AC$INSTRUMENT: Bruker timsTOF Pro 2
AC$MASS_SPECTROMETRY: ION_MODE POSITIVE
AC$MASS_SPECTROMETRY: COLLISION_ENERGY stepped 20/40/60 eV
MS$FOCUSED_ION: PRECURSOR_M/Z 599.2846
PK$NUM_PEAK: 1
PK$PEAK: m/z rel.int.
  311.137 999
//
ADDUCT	[2M+Na]+
FORMULA	C16H20N2O3
